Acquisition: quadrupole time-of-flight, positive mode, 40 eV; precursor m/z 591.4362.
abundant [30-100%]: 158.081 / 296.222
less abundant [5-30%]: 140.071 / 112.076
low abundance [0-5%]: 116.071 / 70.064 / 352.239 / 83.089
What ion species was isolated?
[2M+H]+
Molecular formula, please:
C17H29NO3
Record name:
4-tert-butylcyclohexyl 1-acetylpyrrolidine-2-carboxylate
Best-matching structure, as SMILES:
CC(=O)N1CCCC1C(=O)OC1CCC(C(C)(C)C)CC1
